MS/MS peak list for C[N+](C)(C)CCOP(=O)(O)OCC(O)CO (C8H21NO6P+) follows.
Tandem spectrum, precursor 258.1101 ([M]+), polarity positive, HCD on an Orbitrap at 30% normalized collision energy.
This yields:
strong (>30%): 104.107 [C5H14NO+]
medium (5-30%): 86.096 [C5H12N+] 125.000 [C2H6O4P+] 184.074 [C5H15NO4P+]
weak (<5%): 60.081 [C3H10N+]
